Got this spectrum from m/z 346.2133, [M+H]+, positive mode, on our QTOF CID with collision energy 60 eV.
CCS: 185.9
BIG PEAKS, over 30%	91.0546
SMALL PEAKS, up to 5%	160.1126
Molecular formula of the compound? C19H27N3O3. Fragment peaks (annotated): 160.1126 C11H14N+, 91.0546 C7H7+. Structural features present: amide, tertiary amine, benzene ring, morpholine, pyrrolidine. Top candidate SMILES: O=C(NCCC(=O)N1CCOCC1)C1CCCN1Cc1ccccc1.
